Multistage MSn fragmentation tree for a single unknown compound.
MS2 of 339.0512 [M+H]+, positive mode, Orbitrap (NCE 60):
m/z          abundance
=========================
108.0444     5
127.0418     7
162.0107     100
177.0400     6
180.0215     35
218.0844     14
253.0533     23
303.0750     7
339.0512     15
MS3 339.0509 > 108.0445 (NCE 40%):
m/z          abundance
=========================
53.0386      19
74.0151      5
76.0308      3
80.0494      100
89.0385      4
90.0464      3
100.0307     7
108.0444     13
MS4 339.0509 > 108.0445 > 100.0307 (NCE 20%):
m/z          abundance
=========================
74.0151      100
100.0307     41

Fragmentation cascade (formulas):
C16H11ClF3N2O+ -(C10H5ClF3N)-> C6H6NO+
Elemental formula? C16H10ClF3N2O. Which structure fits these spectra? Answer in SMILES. FC(F)(F)Oc1ccc(Nc2ccc3cccc(Cl)c3n2)cc1.
